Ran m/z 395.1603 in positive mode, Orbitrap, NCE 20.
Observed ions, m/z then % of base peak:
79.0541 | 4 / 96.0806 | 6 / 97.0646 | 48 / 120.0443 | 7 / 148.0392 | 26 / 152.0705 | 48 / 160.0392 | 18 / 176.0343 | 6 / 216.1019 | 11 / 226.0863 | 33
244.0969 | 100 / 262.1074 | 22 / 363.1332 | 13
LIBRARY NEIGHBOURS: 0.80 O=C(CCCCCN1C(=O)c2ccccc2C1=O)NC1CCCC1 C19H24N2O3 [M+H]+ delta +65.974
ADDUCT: [M+H]+
CANDIDATE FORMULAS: C22H22N2O5 (+0.4 ppm), C20H24F2N2O2S (+0.9 ppm), C16H27ClF4O4 (-1.0 ppm); 68 CHNOPSFCl formulas within 5 ppm
FORMULA: C22H22N2O5
FRAGMENTS: 244.0969 C14H14NO3+; 152.0705 C8H10NO2+; 97.0646 C6H9O+
GROUPS: ester; amide; imide; methoxy; benzene ring
SMILES: C(CCCN1C(=O)c2ccccc2C1=O)CC(=O)Nc1ccc(C(=O)OC)cc1
NAME: methyl 4-{[6-(1,3-dioxo-1,3-dihydro-2H-isoindol-2-yl)hexanoyl]amino}benzoate
